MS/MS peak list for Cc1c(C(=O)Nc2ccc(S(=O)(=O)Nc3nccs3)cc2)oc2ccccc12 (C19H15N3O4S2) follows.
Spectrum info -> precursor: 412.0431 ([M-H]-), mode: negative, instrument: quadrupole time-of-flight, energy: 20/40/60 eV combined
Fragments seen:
97.994; 4.2 / 103.055; 2.9 = C8H7- / 131.050; 14.9 = C9H7O- / 250.087; 66.5 = C16H12NO2- / 257.039; 8.2 / 266.081; 4.1 /
314.049; 56.4 = C16H12NO4S- / 321.071; 2.6 / 412.044; 100.0 = C19H14N3O4S2-
CCS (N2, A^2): 218.7
